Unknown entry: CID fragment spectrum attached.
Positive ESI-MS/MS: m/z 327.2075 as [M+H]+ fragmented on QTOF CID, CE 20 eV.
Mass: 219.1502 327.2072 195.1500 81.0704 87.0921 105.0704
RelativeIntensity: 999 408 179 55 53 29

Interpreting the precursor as [M+H]+ gives M = 327.2075 - 1.0073, i.e. 326.2002 Da.
The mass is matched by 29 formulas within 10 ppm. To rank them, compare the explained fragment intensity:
C17H27FN2O3 -1.1 ppm, 100%
C20H26N2O2 +2.4 ppm, 100%
C13H23FN8O +7.2 ppm, 100%
C17H30N2O2S -7.9 ppm, 100%
C10H24F2N8O2 +3.7 ppm, 98%
Tied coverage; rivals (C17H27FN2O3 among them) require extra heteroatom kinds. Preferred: C20H26N2O2, +2.4 ppm, RDBE 9.
Subformula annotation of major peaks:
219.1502 C13H19N2O+, loss of C7H8O
195.1500 C11H19N2O+, loss of C9H8O
87.0921 C4H11N2+, loss of C16H16O2
81.0704 C6H9+, loss of C14H18N2O2
Best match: Cc1ccccc1CC(=O)N1CCN(C(=O)C2CC=CCC2)CC1 [C20H26N2O2]
